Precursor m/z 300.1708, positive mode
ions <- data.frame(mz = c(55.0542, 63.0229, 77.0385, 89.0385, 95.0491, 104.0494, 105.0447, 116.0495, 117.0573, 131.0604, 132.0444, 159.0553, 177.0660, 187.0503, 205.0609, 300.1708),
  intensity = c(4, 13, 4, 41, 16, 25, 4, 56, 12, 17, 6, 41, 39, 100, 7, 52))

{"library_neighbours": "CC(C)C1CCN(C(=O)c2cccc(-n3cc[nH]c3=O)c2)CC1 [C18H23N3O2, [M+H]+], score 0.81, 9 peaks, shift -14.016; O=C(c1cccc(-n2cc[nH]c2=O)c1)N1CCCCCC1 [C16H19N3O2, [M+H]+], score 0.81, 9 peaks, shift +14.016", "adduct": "[M+H]+", "candidate_formulas": "C9H23ClFN7O (-0.5 ppm), C17H21N3O2 (+0.5 ppm), C10H21N9S (-1.8 ppm), C12H24F3N3S (-2.6 ppm), C11H27Cl2N5 (-2.8 ppm); 11 CHNOPSFCl formulas within 5 ppm", "formula": "C17H21N3O2", "fragments": "187.0503 C10H7N2O2+, 159.0553 C9H7N2O+, 116.0495 C8H6N+, 104.0494 C7H6N+, 89.0385 C7H5+", "diagnostic_ions": "77.0385 = phenyl", "smiles": "CC1CCCN(C(=O)c2cccc(-n3cc[nH]c3=O)c2)CC1", "instrument": "Orbitrap ID-X, MSn scans merged into one pseudo-MS2", "collision_energy": "stepped or merged NCE 20/30/40/60"}
